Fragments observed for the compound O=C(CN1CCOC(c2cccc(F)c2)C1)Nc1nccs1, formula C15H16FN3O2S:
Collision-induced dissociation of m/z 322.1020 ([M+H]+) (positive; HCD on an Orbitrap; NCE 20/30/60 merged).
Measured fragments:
mass: [56.0495,101.0167,103.0542,109.0448,123.0604,135.0480,135.0605,136.0557,147.0605,148.0557,149.0635,164.0870,194.0975,222.0925,322.1017]
int: [3,3,9,14,8,3,6,8,3,3,3,22,100,15,27]
assignment: ["C3H6N+","C3H5N2S+","C8H7+","C7H6F+","C8H8F+",null,"C9H8F+","C8H7FN+","C10H8F+","C9H7FN+",null,"C10H11FN+","C11H13FNO+","C12H13FNO2+","C15H17FN3O2S+"]
